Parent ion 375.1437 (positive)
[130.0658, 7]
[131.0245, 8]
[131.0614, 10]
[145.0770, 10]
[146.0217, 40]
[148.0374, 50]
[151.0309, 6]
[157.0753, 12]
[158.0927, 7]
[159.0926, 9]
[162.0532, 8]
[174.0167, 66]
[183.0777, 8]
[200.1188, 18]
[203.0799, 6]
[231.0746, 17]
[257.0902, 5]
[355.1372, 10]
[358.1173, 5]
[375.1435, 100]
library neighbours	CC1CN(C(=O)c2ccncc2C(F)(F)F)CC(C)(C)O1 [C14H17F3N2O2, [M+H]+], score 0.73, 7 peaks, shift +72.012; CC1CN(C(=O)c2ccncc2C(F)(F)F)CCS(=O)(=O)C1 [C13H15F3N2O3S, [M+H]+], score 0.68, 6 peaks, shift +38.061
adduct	[M+H]+
neutral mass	374.1354
formula	C19H17F3N4O
fragments	355.1372 C19H17F2N4O+, 231.0746 C10H10F3N2O+, 174.0167 C7H3F3NO+, 157.0753 C10H9N2+, 151.0309 C7H4FN2O+, 148.0374 C6H5F3N+, 146.0217 C6H3F3N+, 131.0245 C7H3N2O+
neutral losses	FH (hydrogen fluoride) to 355.1372
smiles	N#Cc1ccccc1N1CCCN(C(=O)c2ccncc2C(F)(F)F)CC1
instrument	Bruker timsTOF Pro 2
collision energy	stepped 20/40/60 eV
ccs	181.6
